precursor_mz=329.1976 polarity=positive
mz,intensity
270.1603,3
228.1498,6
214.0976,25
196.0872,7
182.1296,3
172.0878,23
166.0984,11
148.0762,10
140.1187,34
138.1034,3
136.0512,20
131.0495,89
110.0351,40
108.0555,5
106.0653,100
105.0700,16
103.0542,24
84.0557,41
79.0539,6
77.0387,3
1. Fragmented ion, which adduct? [M+H]+
2. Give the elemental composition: C18H24N4O2
3. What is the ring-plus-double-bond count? 9
4. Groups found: amide, benzene ring, pyrazole
5. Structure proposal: C(C(=O)Nc1ccnn1CC(C)C)C(NC(C)=O)c1ccccc1
6. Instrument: Bruker timsTOF Pro 2
7. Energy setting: 40 eV
8. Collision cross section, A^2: 182.2
